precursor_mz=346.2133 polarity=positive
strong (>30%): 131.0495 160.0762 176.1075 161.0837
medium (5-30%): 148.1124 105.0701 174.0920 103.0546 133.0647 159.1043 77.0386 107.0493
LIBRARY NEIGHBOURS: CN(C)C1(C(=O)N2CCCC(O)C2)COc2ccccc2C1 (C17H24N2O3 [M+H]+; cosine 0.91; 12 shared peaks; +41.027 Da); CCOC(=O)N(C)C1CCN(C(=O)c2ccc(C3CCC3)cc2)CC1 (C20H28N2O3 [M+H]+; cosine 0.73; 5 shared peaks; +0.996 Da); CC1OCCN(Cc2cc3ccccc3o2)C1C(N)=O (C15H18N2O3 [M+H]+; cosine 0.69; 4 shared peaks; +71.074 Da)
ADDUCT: [M+H]+
CANDIDATE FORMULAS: C14H30F3N3OS (-0.4 ppm), C19H27N3O3 (+2.3 ppm), C17H24FN7 (-4.9 ppm), C12H24FN9O2 (+6.7 ppm), C19H30ClF2N (+7.4 ppm); 26 CHNOPSFCl formulas within 10 ppm
FORMULA: C19H27N3O3
PRECURSOR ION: C19H28N3O3+
SMILES: CC(=O)NC1CCCN(C(=O)C2(N(C)C)COc3ccccc3C2)C1
INSTRUMENT: Bruker timsTOF Pro 2
COLLISION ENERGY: 60 eV
CCS: 179.7
